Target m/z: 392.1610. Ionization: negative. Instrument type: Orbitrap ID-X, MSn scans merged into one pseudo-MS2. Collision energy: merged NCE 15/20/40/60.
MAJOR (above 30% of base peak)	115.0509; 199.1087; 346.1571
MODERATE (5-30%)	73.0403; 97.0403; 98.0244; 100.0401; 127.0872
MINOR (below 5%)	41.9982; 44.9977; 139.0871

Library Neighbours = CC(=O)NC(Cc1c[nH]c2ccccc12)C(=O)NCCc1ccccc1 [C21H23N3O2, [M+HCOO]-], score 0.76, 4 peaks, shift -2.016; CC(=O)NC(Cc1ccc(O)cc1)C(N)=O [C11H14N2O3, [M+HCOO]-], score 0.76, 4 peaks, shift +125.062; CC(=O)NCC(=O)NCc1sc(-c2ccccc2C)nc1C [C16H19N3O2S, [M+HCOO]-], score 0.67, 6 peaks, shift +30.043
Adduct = [M+HCOO]-
Neutral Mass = 347.1645
Formula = C18H22FN3O3
Fragments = 346.1571 C18H21FN3O3-, 199.1087 C9H15N2O3-, 115.0509 C4H7N2O2-
Groups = amide, alcohol, benzene ring, indole, pyrrolidine, aryl fluoride
Smiles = CC(=O)NC(Cc1c[nH]c2cc(F)ccc12)C(=O)N1CCC(CO)C1
